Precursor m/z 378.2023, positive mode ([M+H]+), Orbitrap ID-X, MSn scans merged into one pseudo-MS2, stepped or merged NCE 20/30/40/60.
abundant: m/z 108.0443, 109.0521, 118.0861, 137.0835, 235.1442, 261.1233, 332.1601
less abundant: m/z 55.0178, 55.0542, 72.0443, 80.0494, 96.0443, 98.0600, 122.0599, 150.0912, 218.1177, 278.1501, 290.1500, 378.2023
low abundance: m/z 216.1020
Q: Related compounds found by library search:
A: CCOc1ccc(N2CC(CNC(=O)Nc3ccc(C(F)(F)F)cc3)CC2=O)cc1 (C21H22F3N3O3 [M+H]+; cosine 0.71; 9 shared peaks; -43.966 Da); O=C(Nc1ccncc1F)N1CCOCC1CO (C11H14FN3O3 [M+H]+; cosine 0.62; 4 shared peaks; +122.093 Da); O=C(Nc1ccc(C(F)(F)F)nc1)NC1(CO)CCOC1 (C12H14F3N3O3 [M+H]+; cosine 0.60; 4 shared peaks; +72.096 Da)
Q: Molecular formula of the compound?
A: C19H27N3O5
Q: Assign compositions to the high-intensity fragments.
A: 332.1601 C17H22N3O4+; 261.1233 C14H17N2O3+; 235.1442 C13H19N2O2+
Q: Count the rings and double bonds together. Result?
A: 8
Q: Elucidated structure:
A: CCOC(=O)CCNC(=O)NCC1CC(=O)N(c2ccc(OCC)cc2)C1
